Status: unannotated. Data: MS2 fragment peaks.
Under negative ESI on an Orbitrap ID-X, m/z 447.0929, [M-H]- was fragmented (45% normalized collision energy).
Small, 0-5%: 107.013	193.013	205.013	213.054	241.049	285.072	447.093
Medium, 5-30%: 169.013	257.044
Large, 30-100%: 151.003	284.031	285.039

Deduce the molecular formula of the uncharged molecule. C21H20O11. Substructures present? phenol, alcohol, glycoside, benzene ring. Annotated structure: O=c1c(O)c(-c2ccc(O)cc2)oc2cc(OC3OC(CO)C(O)C(O)C3O)cc(O)c12.
